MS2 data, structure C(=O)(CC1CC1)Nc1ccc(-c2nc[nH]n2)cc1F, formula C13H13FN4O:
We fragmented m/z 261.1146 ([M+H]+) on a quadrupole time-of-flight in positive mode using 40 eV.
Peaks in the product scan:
mz,intensity,formula
179.0737,100,C8H8FN4+
152.0628,40,
205.0525,24,C9H6FN4O+
137.0522,13,
177.0584,10,C8H6FN4+
125.0515,8,
110.0409,8,C6H5FN+
132.0565,6,
180.0568,5,
163.0311,5,
124.0560,5,C7H7FN+
150.0468,5,
